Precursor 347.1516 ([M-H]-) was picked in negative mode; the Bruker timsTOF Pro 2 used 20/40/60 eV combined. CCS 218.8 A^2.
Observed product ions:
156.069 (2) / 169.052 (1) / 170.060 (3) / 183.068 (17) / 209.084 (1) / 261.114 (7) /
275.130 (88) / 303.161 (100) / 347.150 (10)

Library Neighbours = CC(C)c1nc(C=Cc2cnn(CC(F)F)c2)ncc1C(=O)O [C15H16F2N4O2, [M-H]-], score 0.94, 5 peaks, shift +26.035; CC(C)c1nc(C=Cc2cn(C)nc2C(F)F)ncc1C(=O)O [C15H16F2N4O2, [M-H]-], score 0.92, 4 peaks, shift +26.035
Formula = C20H20N4O2
Fragments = 303.161 C19H19N4-; 275.130 C17H15N4-; 261.114 C16H13N4-; 183.068 C10H7N4-
Rdbe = 13
Smiles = CC(C)c1nc(C=Cc2cnn(Cc3ccccc3)c2)ncc1C(=O)O
